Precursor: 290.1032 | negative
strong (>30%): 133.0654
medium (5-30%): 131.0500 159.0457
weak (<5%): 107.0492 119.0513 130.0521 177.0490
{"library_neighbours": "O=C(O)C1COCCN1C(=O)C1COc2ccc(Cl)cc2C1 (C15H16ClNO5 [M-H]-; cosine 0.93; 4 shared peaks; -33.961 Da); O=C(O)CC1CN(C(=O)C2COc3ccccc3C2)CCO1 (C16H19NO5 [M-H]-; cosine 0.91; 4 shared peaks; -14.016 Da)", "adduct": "[M-H]-", "neutral_mass": "291.1107", "formula": "C15H17NO5", "fragments": "159.0457 C10H7O2-; 133.0654 C9H9O-; 131.0500 C9H7O-", "smiles": "O=C(O)C1COCCN1C(=O)C1COc2ccccc2C1", "instrument": "Bruker timsTOF Pro 2", "collision_energy": "40 eV", "ccs": "247.5"}
